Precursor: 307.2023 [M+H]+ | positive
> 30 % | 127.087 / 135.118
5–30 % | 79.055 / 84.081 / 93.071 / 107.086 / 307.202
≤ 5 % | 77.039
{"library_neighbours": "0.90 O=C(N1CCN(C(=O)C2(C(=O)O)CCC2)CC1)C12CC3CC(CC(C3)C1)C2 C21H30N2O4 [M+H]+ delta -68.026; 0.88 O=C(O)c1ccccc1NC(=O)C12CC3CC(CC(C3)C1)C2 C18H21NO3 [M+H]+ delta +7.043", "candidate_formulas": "C17H26N2O3 (+2.2 ppm), C15H28F2N2S (+2.9 ppm), C12H27ClN6O (+5.0 ppm), C17H29ClF2 (+8.0 ppm), C14H30N2O3S (-8.8 ppm); 14 CHNOPSFCl formulas within 10 ppm", "formula": "C17H26N2O3", "groups": "ester; urea; pyrrolidine", "smiles": "NC(=O)N1CCCC1COC(=O)C12CC3CC(CC(C3)C1)C2", "instrument": "Bruker timsTOF Pro 2", "collision_energy": "20/40/60 eV combined", "ccs": "177.2"}
